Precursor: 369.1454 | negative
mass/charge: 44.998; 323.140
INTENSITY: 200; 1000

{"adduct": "[M+HCOO]-", "formula": "C19H20N2O3", "neutral_losses": "CH2O2 (formic acid from the adduct) to 323.140", "smiles": "COc1cccc(C(=O)NC2CCC(=O)NC2c2ccccc2)c1", "instrument": "Orbitrap ID-X", "collision_energy": "NCE 15"}
